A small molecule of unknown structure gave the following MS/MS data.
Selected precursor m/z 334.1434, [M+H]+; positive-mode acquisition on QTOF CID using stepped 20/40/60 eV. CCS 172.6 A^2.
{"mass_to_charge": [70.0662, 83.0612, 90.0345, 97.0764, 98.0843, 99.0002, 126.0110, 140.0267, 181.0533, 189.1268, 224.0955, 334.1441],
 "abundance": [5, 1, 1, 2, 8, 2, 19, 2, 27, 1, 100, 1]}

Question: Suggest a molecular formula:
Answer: C16H20ClN5O
Question: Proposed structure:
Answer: CN1CCN(Cc2ccncc2Cl)CC1c1nc(C2CC2)no1
Question: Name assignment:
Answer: 4-[(3-chloropyridin-4-yl)methyl]-2-(3-cyclopropyl-1,2,4-oxadiazol-5-yl)-1-methylpiperazine
